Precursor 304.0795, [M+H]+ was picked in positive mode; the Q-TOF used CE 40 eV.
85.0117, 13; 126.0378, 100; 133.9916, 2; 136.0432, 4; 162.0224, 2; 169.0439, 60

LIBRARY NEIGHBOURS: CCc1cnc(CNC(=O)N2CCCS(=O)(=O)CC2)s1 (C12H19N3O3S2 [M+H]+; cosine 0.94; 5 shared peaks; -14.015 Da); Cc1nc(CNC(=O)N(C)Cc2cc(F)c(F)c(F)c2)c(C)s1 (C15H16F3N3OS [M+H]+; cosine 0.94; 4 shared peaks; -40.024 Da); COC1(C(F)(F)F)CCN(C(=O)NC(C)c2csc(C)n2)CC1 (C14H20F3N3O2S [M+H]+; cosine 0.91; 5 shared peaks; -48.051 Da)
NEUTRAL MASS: 303.0711
CANDIDATE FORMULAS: C11H17N3O3S2 (+3.6 ppm), C19H10FNO2 (+8.8 ppm), C12H18NO4PS (+9.3 ppm), C10H16F3NO4S (-9.9 ppm); 50 CHNOPSFCl formulas within 10 ppm
FORMULA: C11H17N3O3S2
PRECURSOR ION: C11H18N3O3S2+
FRAGMENTS: 169.0439 C7H9N2OS+, 136.0432 C4H10NO2S+, 126.0378 C6H8NS+
SMILES: Cc1nc(CCNC(=O)N2CCS(=O)(=O)CC2)cs1
